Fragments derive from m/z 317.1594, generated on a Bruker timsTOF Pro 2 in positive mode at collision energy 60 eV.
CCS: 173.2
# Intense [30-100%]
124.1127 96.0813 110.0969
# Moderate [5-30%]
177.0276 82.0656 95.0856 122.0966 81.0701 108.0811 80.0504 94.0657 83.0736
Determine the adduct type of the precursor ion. [M+H]+
Exact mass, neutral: 316.1511
Parent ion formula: C14H20F3N4O+
How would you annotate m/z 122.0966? C8H12N+
Which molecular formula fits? C14H19F3N4O
Rings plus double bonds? 6
In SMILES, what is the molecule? Cn1nc(C(F)(F)F)cc1C(=O)NCC12CCCN1CCC2
What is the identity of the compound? N-[(hexahydro-1H-pyrrolizin-7a-yl)methyl]-1-methyl-3-(trifluoromethyl)-1H-pyrazole-5-carboxamide
